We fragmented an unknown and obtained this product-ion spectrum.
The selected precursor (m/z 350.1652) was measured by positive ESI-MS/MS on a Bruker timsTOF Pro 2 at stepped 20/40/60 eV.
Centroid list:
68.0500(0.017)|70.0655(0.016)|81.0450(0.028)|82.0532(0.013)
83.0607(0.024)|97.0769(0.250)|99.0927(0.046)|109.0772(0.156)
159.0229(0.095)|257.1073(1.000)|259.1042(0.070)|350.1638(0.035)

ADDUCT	[M+H]+
FORMULA	C16H23N5O2S
SMILES	C1CN(CCc2ccncc2)CCN1S(=O)(=O)c1cnn(CC)c1
NAME	1-[(1-ethyl-1H-pyrazol-4-yl)sulfonyl]-4-[2-(pyridin-4-yl)ethyl]piperazine
